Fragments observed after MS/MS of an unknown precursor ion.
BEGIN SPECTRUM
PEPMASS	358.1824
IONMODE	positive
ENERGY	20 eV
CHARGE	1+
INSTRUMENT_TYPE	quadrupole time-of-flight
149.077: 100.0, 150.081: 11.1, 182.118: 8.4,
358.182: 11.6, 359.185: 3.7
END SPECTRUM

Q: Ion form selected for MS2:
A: [M+H]+
Q: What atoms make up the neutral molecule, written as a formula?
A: C21H24FNO3
Q: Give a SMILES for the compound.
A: CCOc1ccc(OCC)c(NC(=O)C2(c3cccc(F)c3)CCC2)c1
